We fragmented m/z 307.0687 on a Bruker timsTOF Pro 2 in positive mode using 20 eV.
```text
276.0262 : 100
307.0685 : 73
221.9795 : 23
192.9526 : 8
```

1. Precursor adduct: [M+H]+
2. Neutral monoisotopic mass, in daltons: 306.0605
3. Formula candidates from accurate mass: C12H16ClFN2O2S (+3.0 ppm), C18H11FN2S (-4.2 ppm), C12H10N4O6 (+4.5 ppm), C8H20FN2O3PS2 (-7.4 ppm); 76 CHNOPSFCl formulas within 10 ppm
4. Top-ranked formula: C12H16ClFN2O2S
5. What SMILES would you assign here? C1CCN(S(=O)(=O)c2ccc(F)c(Cl)c2)CC1NC
